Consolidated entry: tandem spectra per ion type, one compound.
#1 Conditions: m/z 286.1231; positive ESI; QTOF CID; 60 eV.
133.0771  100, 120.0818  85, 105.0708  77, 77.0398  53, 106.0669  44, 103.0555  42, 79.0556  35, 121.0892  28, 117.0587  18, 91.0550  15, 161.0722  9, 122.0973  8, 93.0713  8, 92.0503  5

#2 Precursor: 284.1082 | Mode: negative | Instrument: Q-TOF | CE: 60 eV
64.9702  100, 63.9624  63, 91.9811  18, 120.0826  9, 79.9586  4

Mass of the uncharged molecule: 285.1158 from 286.1231 as [M+H]+; 285.1155 from 284.1082 as [M-H]-.
formula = C12H19N3O3S
fragments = from the [M-H]- precursor, 120.0826 C8H10N-, 91.9811 CH2NO2S-, 79.9586 O3S-, 64.9702 HO2S-, 63.9624 O2S-
smiles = Cc1cccc(C)c1NC(=O)CNS(=O)(=O)N(C)C
